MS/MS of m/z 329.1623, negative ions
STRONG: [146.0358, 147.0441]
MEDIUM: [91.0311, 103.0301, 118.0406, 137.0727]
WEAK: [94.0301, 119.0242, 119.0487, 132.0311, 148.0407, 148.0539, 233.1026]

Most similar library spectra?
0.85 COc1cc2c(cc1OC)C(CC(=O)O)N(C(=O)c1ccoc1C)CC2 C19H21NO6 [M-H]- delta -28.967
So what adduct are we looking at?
[M-H]-
Possible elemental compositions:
C17H22N4O3 (+1.2 ppm), C10H19FN10O2 (+5.8 ppm), C12H28FN2O5P (-7.3 ppm); 41 CHNOPSFCl formulas within 10 ppm
MolecularFormula:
C17H22N4O3
Write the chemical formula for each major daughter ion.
233.1026 C11H13N4O2-; 146.0358 C7H4N3O-; 137.0727 C7H9N2O-; 118.0406 C6H4N3-; 103.0301 C6H3N2-; 91.0311 C5H3N2-
Elucidated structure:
C1COCCN1Cc1c[nH]c(=O)c(-c2noc(C(C)C3CC3)n2)c1
Compound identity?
3-[5-(1-cyclopropylethyl)-1,2,4-oxadiazol-3-yl]-5-[(morpholin-4-yl)methyl]-1,2-dihydropyridin-2-one
Instrument:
Bruker timsTOF Pro 2
Which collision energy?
60 eV
Collision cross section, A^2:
186.0
